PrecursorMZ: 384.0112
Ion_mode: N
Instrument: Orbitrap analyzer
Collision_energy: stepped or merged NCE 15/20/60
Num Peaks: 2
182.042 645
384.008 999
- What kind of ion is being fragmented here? [M+Cl]-
- Which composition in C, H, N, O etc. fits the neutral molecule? C14H14F3NO2S2
- SMILES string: O=C(CCC(F)(F)F)NCC(O)c1ccc(-c2ccsc2)s1
